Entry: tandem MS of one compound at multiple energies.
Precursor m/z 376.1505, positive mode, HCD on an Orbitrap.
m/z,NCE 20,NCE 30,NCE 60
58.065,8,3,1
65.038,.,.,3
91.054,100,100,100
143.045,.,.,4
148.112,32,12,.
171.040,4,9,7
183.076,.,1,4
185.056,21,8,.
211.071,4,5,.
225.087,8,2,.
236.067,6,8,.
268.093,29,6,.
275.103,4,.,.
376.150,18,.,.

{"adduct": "[M+H]+", "formula": "C18H21N3O6", "smiles": "O=C(OC)c1nc(C(C)(C)NC(=O)OCc2ccccc2)n(C)c(=O)c1O"}
